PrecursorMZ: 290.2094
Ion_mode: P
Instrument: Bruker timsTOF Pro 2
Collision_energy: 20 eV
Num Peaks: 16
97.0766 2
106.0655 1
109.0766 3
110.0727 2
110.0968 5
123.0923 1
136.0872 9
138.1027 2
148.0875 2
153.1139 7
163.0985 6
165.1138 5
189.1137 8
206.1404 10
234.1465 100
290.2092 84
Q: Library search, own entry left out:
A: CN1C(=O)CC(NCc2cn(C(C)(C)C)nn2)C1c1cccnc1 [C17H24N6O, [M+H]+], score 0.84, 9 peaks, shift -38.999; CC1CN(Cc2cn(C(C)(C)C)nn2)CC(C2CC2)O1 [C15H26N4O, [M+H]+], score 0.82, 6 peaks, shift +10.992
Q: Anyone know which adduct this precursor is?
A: [M+H]+
Q: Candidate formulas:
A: C16H26F3N (+1.3 ppm), C11H24FN7O (-1.8 ppm), C14H23N7 (+2.2 ppm), C13H27N3O4 (+6.8 ppm), C11H27N7S (-9.5 ppm); 7 CHNOPSFCl formulas within 10 ppm
Q: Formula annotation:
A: C14H23N7
Q: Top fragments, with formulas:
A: 234.1465 C10H16N7+; 165.1138 C8H13N4+; 163.0985 C8H11N4+; 153.1139 C7H13N4+; 136.0872 C7H10N3+; 109.0766 C6H9N2+
Q: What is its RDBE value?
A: 7
Q: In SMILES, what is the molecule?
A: Cc1nc2n(n1)CC(NCc1cn(C(C)(C)C)nn1)CC2
